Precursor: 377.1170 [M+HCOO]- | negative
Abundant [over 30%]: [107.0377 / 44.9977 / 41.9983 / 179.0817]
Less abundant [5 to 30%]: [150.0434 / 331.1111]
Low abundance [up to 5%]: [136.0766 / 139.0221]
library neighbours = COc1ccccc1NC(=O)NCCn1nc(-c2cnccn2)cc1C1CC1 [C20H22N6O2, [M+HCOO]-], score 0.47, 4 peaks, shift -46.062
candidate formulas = C12H21ClN6OS (+0.6 ppm), C17H20N2O3S (-2.0 ppm), C10H26ClN4O2PS (-4.4 ppm); 39 CHNOPSFCl formulas within 5 ppm
formula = C17H20N2O3S
fragments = 331.1111 C17H19N2O3S-, 179.0817 C9H11N2O2-, 150.0434 C7H6N2O2-, 136.0766 C8H10NO-, 107.0377 C6H5NO-, 41.9983 CNO-
smiles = CCOc1ccc(NC(=O)NCCc2ccc(C(C)=O)s2)cc1
instrument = Orbitrap ID-X, MSn scans merged into one pseudo-MS2
collision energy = NCE 15/20/40/60 merged
